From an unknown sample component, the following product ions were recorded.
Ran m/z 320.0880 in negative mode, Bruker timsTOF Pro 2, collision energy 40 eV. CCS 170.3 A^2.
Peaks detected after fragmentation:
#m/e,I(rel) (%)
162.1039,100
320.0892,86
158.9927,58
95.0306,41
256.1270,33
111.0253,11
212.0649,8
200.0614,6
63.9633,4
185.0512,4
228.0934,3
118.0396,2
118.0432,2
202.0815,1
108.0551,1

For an [M-H]- ion, the uncharged species has mass 320.0880 + 1.0073 = 321.0953 Da.
Neutral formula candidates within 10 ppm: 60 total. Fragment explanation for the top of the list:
C15H16FN3O2S +1.7 ppm, 100%
C12H17F2N3O3S -1.8 ppm, 97%
C14H21ClFNO2S -4.0 ppm, 99%
No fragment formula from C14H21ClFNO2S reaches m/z 118.0396, yet C15H16FN3O2S explains it as C6H4N3-.
Looks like C15H16FN3O2S is the answer: fragments fit, +1.7 ppm, RDBE 9.
Observed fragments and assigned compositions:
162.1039 C9H12N3-, loss of C6H3FO2S
158.9927 C6H4FO2S-, loss of C9H11N3
95.0306 C6H4F-, loss of C9H11N3O2S
63.9633 O2S-, loss of C15H15FN3
Substructures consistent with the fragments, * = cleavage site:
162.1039 *Nc1cccnc1N1CCCC1
158.9927 *S(=O)(=O)c1cccc(F)c1
95.0306 *c1cccc(F)c1
Final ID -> O=S(=O)(Nc1cccnc1N1CCCC1)c1cccc(F)c1 | C15H16FN3O2S
